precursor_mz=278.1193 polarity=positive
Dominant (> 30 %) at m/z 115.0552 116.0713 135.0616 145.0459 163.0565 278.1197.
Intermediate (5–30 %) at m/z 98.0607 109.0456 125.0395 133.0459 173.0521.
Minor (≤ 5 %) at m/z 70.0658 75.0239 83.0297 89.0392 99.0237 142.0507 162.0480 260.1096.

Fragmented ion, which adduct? [M+H]+
Formulas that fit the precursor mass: C15H16FNO3 (+2.2 ppm), C12H21Cl2N3 (+2.8 ppm), C10H20ClN5S (-2.8 ppm), C13H13F2N5 (-6.8 ppm), C8H19N7S2 (-8.3 ppm); 22 CHNOPSFCl formulas within 10 ppm
Which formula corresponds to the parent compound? C15H16FNO3
Marker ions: 109.0456 = fluorobenzyl
Report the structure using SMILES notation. O=C(O)C1CCN(C(=O)C2CC2c2cccc(F)c2)C1
Instrument: Bruker timsTOF Pro 2
Which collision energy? stepped 20/40/60 eV
Collision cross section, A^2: 164.8
